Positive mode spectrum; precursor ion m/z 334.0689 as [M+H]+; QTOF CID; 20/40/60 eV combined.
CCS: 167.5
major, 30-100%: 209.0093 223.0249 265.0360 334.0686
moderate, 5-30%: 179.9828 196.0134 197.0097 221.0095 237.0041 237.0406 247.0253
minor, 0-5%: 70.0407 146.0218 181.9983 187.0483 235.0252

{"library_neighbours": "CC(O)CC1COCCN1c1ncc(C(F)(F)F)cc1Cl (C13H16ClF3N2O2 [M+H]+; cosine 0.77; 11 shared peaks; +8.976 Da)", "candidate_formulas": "C12H11ClF3N5O (+3.6 ppm), C16H16NO3PS (+8.3 ppm), C13H17Cl2N3O3 (-9.2 ppm), C9H11F4N3O6 (+9.7 ppm); 88 CHNOPSFCl formulas within 10 ppm", "formula": "C12H11ClF3N5O", "fragments": "265.0360 C10H9ClF3N2O+; 247.0253 C10H7ClF3N2+; 237.0406 C9H9ClF3N2+; 237.0041 C8H5ClF3N2O+; 223.0249 C8H7ClF3N2+; 221.0095 C8H5ClF3N2+; 209.0093 C7H5ClF3N2+; 179.9828 C6H2ClF3N+", "smiles": "c1(C2COCCN2c2ncc(C(F)(F)F)cc2Cl)nc[nH]n1"}
